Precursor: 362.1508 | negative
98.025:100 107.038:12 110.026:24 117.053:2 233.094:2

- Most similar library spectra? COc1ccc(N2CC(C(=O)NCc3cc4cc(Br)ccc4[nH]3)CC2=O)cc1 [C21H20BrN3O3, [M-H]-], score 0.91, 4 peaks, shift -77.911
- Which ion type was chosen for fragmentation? [M-H]-
- Possible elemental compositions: C13H22F5N3O3 (-0.2 ppm), C21H21N3O3 (-0.6 ppm), C9H24F2N7O4P (-4.0 ppm), C12H26N7O2PS (-7.0 ppm); 67 CHNOPSFCl formulas within 10 ppm
- Elemental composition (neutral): C21H21N3O3
- Precursor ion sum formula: C21H20N3O3-
- Enter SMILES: COc1ccccc1N1CC(C(=O)NCc2cc3ccccc3[nH]2)CC1=O
- Putative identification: N-[(1H-indol-2-yl)methyl]-1-(2-methoxyphenyl)-5-oxopyrrolidine-3-carboxamide
- MS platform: Bruker timsTOF Pro 2
- CE: 40 eV
- Collision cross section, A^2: 199.5
